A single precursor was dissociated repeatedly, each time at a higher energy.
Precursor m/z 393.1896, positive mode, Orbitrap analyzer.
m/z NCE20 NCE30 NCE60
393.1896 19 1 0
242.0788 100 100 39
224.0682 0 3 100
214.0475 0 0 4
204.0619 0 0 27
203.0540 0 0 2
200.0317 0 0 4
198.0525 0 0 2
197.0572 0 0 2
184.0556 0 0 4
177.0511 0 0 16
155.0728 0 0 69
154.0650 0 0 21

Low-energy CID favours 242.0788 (C12H11F3NO+), whereas high-energy CID favours 224.0682 (C12H9F3N+).
Q: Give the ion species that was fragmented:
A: [M+H]+
Q: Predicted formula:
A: C20H23F3N4O
Q: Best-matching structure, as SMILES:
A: FC(F)(F)c1ccc(C(=O)N2CCC(c3cn[nH]c3)CC2)c(N2CCCC2)c1
